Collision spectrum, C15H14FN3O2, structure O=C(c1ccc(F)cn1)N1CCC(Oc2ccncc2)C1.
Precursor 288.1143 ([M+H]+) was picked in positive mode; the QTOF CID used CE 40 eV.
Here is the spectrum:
(96.0249, 100) (C5H3FN+)|(96.0447, 41) (C5H6NO+)|(124.0198, 30) (C6H3FNO+)|(114.0352, 3)|(76.0188, 3)
Collision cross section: 172.0
